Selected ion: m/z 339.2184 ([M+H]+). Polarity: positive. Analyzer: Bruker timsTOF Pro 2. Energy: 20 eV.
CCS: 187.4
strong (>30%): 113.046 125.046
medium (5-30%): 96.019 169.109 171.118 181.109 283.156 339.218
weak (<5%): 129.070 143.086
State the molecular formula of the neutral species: C20H26N4O. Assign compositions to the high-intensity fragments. 283.156 C16H19N4O+; 181.109 C8H13N4O+; 171.118 C13H15+; 169.109 C7H13N4O+; 129.070 C10H9+; 125.046 C4H5N4O+; 96.019 C3H2N3O+. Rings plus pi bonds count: 10. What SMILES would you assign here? CC(C)(C)n1cnc(C(=O)N2CC3(CCCC3)C2c2ccccc2)n1.
